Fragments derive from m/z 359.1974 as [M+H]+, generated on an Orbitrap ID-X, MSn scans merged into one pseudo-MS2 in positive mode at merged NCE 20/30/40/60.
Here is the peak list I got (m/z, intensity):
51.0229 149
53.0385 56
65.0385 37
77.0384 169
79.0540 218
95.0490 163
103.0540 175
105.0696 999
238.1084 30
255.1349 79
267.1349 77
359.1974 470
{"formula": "C21H22N6", "groups": "aniline nitrogen; benzene ring; pyrazole; pyrimidine", "smiles": "Cc1ccc(CNc2nc(Nc3ccc(C)cc3)c3cnn(C)c3n2)cc1"}
